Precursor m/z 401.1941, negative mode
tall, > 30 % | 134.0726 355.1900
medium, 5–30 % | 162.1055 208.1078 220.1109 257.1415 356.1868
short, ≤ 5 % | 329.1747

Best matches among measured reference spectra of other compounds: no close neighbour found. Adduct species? [M+HCOO]-. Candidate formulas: C18H24N6O2 (-0.5 ppm), C16H33ClO6 (-1.9 ppm), C15H25FN6O3 (-3.7 ppm), C14H32N2O6S (-6.2 ppm); 45 CHNOPSFCl formulas within 10 ppm. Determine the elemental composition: C18H24N6O2. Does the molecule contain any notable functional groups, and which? alcohol; pyrimidine. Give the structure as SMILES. OC1CC(c2nnc3n2CCOC3)CC1CNc1ncnc2c1CCC2. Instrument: Bruker timsTOF Pro 2. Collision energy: 40 eV. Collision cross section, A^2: 196.2.
